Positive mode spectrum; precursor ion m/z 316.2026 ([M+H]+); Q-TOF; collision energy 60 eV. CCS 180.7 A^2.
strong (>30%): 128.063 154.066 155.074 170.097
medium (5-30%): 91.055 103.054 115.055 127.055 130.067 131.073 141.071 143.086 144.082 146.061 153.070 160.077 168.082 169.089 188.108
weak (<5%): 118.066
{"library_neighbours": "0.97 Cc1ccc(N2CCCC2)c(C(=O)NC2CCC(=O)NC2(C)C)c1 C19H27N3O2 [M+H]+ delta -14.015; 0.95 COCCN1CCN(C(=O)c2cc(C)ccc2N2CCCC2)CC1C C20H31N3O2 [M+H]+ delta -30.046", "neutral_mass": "315.1947", "formula": "C18H25N3O2", "precursor_ion": "C18H26N3O2+", "smiles": "N1(C)CC(NC(=O)c2cc(C)ccc2N2CCCC2)CCC1=O", "name": "5-methyl-N-(1-methyl-6-oxopiperidin-3-yl)-2-(pyrrolidin-1-yl)benzamide"}
